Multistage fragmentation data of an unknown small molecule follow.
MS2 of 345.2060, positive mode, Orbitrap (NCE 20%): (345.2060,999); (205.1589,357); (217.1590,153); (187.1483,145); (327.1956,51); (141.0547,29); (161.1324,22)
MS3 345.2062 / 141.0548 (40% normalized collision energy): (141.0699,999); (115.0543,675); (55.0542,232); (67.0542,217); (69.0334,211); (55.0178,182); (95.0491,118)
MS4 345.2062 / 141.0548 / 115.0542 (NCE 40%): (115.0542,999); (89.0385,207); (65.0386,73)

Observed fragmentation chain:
C21H29O4+, minus C14H20O gives C7H9O3+
Adduct: [M+H]+
Formula: C21H28O4
Class: Naphthopyrans
Smiles: CC1CC(=O)C2=C(O1)OC1(C)CCC3C(C)(C)C=CC(=O)C3(C)C1C2
